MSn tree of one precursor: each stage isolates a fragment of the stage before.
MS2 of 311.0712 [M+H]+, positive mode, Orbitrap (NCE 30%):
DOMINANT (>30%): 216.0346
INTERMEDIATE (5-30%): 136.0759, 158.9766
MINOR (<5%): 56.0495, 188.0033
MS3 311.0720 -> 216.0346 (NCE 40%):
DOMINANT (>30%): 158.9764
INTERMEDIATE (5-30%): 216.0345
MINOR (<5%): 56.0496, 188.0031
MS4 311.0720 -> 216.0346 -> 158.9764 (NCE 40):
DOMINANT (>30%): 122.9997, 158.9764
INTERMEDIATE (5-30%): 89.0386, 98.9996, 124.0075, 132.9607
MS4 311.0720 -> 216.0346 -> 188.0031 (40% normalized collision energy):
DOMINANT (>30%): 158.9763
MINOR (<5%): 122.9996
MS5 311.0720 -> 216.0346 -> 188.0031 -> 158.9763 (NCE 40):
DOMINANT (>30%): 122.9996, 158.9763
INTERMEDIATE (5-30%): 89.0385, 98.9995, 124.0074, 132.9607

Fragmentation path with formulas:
C15H17Cl2N2O+ -(C5H5NO)-> C10H12Cl2N+ -(C3H7N)-> C7H5Cl2+
C15H17Cl2N2O+ -(C5H5NO)-> C10H12Cl2N+ -(C2H4)-> C8H8Cl2N+ -(CH3N)-> C7H5Cl2+
Formula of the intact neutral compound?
C15H16Cl2N2O
What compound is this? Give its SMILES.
Clc1cccc(CNCCCOc2ccccn2)c1Cl
